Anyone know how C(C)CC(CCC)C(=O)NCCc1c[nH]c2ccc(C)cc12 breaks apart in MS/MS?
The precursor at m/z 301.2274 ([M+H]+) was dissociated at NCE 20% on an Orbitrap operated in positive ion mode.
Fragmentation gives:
abundant, > 30 %: m/z 158.0964
less abundant, 5–30 %: m/z 301.2277, 284.2012, 175.1230, 57.0699
low abundance, ≤ 5 %: m/z 99.1167
